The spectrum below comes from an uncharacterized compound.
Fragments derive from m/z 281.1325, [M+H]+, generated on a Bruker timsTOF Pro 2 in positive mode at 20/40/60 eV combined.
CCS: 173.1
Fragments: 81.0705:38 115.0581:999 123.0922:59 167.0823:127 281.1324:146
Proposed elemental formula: C14H20N2O2S. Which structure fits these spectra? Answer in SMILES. O(CC1CCSCC1)C(=O)c1ccnc(N(C)C)c1.
